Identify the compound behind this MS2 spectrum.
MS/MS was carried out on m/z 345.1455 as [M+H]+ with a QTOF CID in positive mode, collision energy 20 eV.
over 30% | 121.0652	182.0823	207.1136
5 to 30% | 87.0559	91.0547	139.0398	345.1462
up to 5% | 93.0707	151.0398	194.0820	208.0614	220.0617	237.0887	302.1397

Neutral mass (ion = [M+H]+): 345.1455 - 1.0073 = 344.1382 Da.
Of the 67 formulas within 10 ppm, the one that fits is C18H20N2O5 (+2.9 ppm, RDBE 10).
Diagnostic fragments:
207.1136 C11H15N2O2+, loss of C7H6O3
182.0823 C9H12NO3+, loss of C9H9NO2
139.0398 C7H7O3+, loss of C11H14N2O2
121.0652 C8H9O+, loss of C10H12N2O4
91.0547 C7H7+, loss of C11H14N2O5; benzyl/tropylium
87.0559 C3H7N2O+, loss of C15H14O4
Product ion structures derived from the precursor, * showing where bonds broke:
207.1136 *CCNC(=O)NCc1ccccc1OC
182.0823 *NCCOc1ccc2c(c1)OCO2
139.0398 *Oc1ccc2c(c1)OCO2
121.0652 *Cc1ccccc1OC
Spectrum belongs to 3-[2-(1,3-dioxaindan-5-yloxy)ethyl]-1-[(2-methoxyphenyl)methyl]urea (C18H20N2O5); structure given as COc1ccccc1CNC(=O)NCCOc1ccc2c(c1)OCO2.
